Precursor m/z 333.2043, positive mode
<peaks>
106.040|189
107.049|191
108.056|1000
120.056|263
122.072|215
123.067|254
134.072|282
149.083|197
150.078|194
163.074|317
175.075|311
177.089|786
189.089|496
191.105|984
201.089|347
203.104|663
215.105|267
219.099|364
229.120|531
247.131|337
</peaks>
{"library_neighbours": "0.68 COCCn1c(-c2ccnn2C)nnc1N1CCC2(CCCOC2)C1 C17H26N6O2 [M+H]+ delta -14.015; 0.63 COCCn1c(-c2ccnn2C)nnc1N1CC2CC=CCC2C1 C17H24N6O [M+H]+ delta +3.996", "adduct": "[M+H]+", "candidate_formulas": "C16H24N6O2 (+2.9 ppm), C13H28ClF3N4 (+4.7 ppm), C21H26F2O (+5.6 ppm), C24H25F (+9.0 ppm); 27 CHNOPSFCl formulas within 10 ppm", "formula": "C16H24N6O2", "fragments": "191.105 C8H11N6+, 177.089 C7H9N6+, 108.056 C5H6N3+", "groups": "methoxy, morpholine, pyrazole", "smiles": "COCCn1c(-c2ccnn2C)nnc1N1CCOC2(CCC2)C1", "name": "8-[4-(2-methoxyethyl)-5-(1-methyl-1H-pyrazol-5-yl)-4H-1,2,4-triazol-3-yl]-5-oxa-8-azaspiro[3.5]nonane", "instrument": "Bruker timsTOF Pro 2", "collision_energy": "60 eV", "ccs": "177.8"}
